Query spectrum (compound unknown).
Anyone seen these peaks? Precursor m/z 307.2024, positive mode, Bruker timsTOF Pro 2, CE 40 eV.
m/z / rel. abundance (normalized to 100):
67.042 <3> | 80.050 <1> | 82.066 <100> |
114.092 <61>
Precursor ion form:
[M+H]+
Give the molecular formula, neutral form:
C17H26N2O3
In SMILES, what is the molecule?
COc1ccc(C)cc1CCNC(=O)C1CC(OC)CN1C
